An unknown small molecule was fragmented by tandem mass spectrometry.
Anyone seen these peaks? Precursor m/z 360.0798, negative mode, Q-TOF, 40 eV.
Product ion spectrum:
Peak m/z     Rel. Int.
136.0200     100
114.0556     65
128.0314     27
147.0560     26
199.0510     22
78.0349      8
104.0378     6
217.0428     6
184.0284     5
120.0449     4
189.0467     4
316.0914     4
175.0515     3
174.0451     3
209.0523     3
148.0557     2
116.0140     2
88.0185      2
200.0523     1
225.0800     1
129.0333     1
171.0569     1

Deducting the [M-H]- adduct from the precursor gives 360.0798 + 1.0073 = 361.0871 Da.
Of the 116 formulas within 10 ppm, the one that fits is C17H13F2N3O4 (-0.9 ppm, RDBE 12).
Consistent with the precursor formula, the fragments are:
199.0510 C11H7N2O2-, loss of C6H5F2NO2
147.0560 C8H7N2O-, loss of C9H5F2NO3
136.0200 C7H3FNO-, loss of C10H9FN2O3
128.0314 C6H4F2N-, loss of C11H8N2O4
114.0556 C5H8NO2-, loss of C12H4F2N2O2
Q: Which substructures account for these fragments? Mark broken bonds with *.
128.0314 *N(*)c1c(F)cccc1F
The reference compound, O=C(NC1CCN(c2c(F)cccc2F)C1=O)c1ccc(C(=O)O)nc1, has the formula C17H13F2N3O4.
